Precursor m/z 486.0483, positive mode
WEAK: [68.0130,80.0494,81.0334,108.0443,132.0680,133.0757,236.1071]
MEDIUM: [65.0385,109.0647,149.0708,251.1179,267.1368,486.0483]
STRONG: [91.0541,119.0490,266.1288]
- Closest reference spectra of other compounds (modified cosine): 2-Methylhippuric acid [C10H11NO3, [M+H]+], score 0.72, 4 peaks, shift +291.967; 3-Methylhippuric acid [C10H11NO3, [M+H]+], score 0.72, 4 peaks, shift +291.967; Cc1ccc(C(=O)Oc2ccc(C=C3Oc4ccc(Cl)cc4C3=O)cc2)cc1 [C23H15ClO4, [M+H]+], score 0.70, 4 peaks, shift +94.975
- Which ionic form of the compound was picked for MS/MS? [M+H]+
- What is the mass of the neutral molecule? 485.0409
- What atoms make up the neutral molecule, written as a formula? C22H20BrN3O3S
- Top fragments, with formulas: 266.1288 C16H16N3O+, 119.0490 C8H7O+, 91.0541 C7H7+
- Detected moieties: amide, sulfonamide, benzene ring, aryl bromide
- SMILES: O=C(Nc1ccc(C(C)=NNS(=O)(=O)c2ccc(Br)cc2)cc1)c1ccccc1C
- Instrument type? Orbitrap ID-X, MSn scans merged into one pseudo-MS2
- Energy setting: NCE 20/30/40/60 merged
